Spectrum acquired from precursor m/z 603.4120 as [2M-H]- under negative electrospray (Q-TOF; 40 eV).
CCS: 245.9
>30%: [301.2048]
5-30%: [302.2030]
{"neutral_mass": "302.2107", "formula": "C17H26N4O", "rdbe": "7"}
